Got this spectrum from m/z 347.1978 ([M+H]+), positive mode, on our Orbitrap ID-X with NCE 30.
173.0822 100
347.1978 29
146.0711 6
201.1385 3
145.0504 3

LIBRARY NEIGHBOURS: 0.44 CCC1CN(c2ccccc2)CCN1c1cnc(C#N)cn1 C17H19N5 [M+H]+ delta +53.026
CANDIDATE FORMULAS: C20H22N6 (-0.2 ppm), C19H32ClFS (+2.3 ppm), C17H23FN6O (-3.5 ppm); 20 CHNOPSFCl formulas within 5 ppm
FORMULA: C20H22N6
FRAGMENTS: 173.0822 C9H9N4+, 146.0711 C8H8N3+
SMILES: CC(C)(C)c1nc2ccccc2n1C1CN(c2nccn3nccc23)C1
